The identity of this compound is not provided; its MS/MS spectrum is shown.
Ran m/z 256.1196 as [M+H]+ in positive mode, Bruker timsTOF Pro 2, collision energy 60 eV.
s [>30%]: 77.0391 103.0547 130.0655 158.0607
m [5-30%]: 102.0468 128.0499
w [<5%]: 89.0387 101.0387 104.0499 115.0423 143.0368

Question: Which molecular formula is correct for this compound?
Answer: C13H13N5O
Question: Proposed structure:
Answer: Cn1cnnc1NC(=O)c1cn(C)c2ccccc12
